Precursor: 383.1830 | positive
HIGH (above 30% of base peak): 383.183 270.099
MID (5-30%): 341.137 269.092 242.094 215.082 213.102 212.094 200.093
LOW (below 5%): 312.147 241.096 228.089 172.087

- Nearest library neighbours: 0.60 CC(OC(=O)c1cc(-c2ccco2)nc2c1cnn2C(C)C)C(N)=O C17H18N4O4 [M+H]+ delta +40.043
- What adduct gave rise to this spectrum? [M+H]+
- What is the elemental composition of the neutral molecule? C19H22N6O3
- Looking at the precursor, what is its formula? C19H23N6O3+
- Candidate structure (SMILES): n1c(-c2ncnn2C(C)C)cn2c1-c1ccc(OC(C)C(N)=O)cc1OCC2
- Instrument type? Orbitrap ID-X
- Collision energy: stepped or merged NCE 20/45/60
